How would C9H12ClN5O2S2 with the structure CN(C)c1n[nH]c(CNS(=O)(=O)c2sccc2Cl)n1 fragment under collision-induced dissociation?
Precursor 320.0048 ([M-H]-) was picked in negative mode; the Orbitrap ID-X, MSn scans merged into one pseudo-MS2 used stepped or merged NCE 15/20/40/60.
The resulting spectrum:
above 30% of base peak: 77.965 [NO2S-] 195.930 [C4H3ClNO2S2-]
5-30%: 116.957 [C4H2ClS-]
below 5%: 320.005 [C9H11ClN5O2S2-] 123.002 284.028 [C9H10N5O2S2-]
